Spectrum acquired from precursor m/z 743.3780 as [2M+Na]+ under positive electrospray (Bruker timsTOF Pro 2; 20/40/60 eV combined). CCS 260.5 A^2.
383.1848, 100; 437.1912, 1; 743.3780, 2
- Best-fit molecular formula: C22H24N4O
